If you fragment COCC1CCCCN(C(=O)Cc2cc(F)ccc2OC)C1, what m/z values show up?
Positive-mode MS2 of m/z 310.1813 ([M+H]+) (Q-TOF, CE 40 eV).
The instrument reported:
strong (> 30 %) at m/z 109.046 [C7H6F+]; 112.113 [C7H14N+]; 139.056 [C8H8FO+].
medium (5–30 %) at m/z 111.062 [C7H8F+]; 144.139 [C8H18NO+].
weak (≤ 5 %) at m/z 83.030 [C5H4F+]; 84.082 [C5H10N+]; 95.087 [C7H11+].
Ion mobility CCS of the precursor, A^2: 168.2
